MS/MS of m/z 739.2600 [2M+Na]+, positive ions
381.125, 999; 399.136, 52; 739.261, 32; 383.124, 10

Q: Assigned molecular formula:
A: C19H22N2O3S
Q: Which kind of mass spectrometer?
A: Bruker timsTOF Pro 2
Q: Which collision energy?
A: stepped 20/40/60 eV
Q: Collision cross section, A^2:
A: 249.3
